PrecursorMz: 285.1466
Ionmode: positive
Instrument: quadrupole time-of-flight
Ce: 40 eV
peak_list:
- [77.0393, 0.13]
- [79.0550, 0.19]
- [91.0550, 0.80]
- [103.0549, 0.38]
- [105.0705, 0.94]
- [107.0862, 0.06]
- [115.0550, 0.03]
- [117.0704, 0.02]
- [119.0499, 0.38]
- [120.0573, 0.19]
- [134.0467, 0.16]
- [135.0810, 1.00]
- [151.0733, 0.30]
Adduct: [M+H]+
Formula: C14H16N6O
Smiles: COCc1ccc(CNc2nc(N)nc3nc[nH]c23)cc1
